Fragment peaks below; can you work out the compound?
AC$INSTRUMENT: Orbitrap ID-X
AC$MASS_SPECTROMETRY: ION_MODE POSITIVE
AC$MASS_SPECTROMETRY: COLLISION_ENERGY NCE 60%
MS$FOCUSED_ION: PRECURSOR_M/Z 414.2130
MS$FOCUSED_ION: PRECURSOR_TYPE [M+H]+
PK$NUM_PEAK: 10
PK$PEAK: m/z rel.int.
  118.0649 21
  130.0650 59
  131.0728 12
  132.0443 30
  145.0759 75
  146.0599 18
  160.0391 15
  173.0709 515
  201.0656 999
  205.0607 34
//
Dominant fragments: 201.0656 C11H9N2O2+, 173.0709 C10H9N2O+, 145.0759 C9H9N2+, 130.0650 C9H8N+. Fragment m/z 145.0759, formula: C9H9N2+. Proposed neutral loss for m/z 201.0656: C10H19N3O2. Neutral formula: C21H27N5O4. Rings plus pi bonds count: 11. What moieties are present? amide, tertiary amine, benzene ring, piperazine, morpholine, imidazole. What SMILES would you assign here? Cc1c[nH]c(=O)n1-c1ccc(C(=O)N2CCN(CC(=O)N3CCOCC3)CC2)cc1.
